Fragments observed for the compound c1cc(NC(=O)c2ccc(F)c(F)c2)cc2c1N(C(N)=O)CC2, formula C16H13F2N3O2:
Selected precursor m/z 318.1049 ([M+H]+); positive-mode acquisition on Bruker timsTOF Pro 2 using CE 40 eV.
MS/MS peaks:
113.020   10 (C6H3F2+); 118.066   5 (C8H8N+); 133.076   12 (C8H9N2+); 134.060   4 (C8H8NO+); 134.084   11 (C8H10N2+); 136.076   5; 141.015   100 (C7H3F2O+); 275.099   8 (C15H13F2N2O+)
CCS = 178.3
